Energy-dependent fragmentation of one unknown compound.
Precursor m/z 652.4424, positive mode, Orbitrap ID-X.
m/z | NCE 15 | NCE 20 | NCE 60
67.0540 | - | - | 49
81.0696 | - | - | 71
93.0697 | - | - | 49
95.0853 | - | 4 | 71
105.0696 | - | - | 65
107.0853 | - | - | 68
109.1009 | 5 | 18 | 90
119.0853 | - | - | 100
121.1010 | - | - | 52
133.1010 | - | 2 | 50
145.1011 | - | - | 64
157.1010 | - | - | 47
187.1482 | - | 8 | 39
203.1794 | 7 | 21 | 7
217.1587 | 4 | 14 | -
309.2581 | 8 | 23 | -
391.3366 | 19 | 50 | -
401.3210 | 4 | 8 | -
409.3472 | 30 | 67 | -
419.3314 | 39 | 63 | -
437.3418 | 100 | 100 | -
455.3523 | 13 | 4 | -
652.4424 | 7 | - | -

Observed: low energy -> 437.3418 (C30H45O2+) base peak; high energy -> 119.0853 (C9H11+) base peak.
Question: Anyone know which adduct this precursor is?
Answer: [M+NH4]+
Question: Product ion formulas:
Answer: 455.3523 C30H47O3+; 437.3418 C30H45O2+; 419.3314 C30H43O+; 409.3472 C29H45O+; 391.3366 C29H43+; 309.2581 C23H33+; 217.1587 C15H21O+; 203.1794 C15H23+
Question: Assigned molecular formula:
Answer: C36H58O9
Question: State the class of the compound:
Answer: Steroids and steroid derivatives / Cucurbitacins
Question: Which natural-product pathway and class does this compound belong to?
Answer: Terpenoids; Triterpenoids
Question: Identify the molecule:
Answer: Momordicoside L
Question: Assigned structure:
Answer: CC(CC=CC(C)(C)O)C1CCC2(C)C3C(OC4OC(CO)C(O)C(O)C4O)C=C4C(CCC(O)C4(C)C)C3(C=O)CCC12C
